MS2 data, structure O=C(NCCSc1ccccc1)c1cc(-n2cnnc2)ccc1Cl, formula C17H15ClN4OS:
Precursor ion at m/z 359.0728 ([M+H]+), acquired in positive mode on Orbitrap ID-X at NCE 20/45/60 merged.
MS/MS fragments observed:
109.010 : 10
124.007 : 6
135.026 : 15
137.042 : 21
179.024 : 16
193.040 : 98
206.012 : 26
206.048 : 23
207.056 : 12
215.093 : 8
249.054 : 10
359.072 : 100
